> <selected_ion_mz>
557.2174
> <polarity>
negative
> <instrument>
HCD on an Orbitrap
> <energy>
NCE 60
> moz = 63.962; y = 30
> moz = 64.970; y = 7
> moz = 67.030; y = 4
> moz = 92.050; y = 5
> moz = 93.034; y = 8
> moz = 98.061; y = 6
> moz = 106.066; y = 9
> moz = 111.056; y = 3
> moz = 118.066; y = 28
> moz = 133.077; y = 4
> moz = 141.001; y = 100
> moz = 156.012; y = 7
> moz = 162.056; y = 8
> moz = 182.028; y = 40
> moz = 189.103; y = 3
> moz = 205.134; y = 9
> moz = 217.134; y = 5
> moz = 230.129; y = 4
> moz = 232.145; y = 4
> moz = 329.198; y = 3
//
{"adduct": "[M-H]-", "neutral_mass": "558.2261", "formula": "C26H34N6O6S", "precursor_ion": "C26H33N6O6S-", "smiles": "NC(N)=NCCCCC(=O)Nc1ccc(CC(NC(=O)C2CCCN2S(=O)(=O)c2ccccc2)C(=O)O)cc1"}
